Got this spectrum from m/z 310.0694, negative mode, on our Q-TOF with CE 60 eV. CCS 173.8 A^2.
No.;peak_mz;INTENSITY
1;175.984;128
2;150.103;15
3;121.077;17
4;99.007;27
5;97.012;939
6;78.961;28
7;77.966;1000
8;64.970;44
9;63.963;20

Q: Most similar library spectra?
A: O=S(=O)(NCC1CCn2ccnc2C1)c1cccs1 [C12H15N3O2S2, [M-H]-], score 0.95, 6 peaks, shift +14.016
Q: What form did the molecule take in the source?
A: [M-H]-
Q: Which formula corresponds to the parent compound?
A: C13H17N3O2S2
Q: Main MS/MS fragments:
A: 175.984 C5H6NO2S2-; 97.012 C5H5S-; 77.966 NO2S-
Q: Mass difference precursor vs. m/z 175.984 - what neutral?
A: C8H10N2
Q: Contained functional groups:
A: sulfonamide; thiophene; imidazole
Q: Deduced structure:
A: Cc1ccc(S(=O)(=O)NCC2CCn3ccnc3C2)s1
